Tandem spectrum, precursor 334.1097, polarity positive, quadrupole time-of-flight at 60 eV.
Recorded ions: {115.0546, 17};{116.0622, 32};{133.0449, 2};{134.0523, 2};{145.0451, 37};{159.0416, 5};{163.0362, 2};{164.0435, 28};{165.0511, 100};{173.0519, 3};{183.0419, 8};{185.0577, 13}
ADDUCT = [M+H]+
NEUTRAL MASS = 333.1010
CANDIDATE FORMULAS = C12H26Cl2NO3P (-0.9 ppm), C15H18F3NO2S (+4.2 ppm), C10H19ClF3N5S (+6.7 ppm); 64 CHNOPSFCl formulas within 10 ppm
FORMULA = C15H18F3NO2S
FRAGMENTS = 165.0511 C10H7F2+, 164.0435 C10H6F2+, 145.0451 C10H6F+, 116.0622 C9H8+, 115.0546 C9H7+
SMILES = CC(CNC(=O)C1(c2cccc(C(F)(F)F)c2)CC1)S(C)=O
NAME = N-(2-methanesulfinylpropyl)-1-[3-(trifluoromethyl)phenyl]cyclopropane-1-carboxamide
